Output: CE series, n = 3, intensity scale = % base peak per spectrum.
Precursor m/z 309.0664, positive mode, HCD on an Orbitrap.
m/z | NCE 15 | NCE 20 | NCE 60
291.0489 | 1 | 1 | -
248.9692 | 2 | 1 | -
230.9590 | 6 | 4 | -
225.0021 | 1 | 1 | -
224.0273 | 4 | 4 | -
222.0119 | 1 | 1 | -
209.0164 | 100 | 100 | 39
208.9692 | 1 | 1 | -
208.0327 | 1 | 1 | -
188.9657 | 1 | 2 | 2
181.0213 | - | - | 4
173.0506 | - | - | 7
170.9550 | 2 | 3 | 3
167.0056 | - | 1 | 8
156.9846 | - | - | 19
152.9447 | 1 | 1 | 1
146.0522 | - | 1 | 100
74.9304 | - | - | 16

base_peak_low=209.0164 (C11H7ClFO+); base_peak_high=146.0522 (C10H7F+)
{"adduct": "[M+H]+", "formula": "C12H10ClFN6O", "smiles": "o1c(CNn2nnnc2N)ccc1-c1ccc(F)c(Cl)c1"}
